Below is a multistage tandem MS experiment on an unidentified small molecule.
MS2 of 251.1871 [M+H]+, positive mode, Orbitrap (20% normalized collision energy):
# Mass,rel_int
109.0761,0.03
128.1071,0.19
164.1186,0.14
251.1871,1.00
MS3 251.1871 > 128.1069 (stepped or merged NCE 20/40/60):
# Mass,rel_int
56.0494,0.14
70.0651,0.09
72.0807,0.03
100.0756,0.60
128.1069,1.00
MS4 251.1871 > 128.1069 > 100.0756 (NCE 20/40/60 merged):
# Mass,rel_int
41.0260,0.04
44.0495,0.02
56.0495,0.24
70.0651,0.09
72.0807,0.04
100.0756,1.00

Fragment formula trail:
C13H23N4O+ -(C6H9N3)-> C7H14NO+ -(C2H4)-> C5H10NO+
{"formula": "C13H22N4O", "smiles": "Cc1cc(NCCCN2CCOCC2)nc(C)n1"}
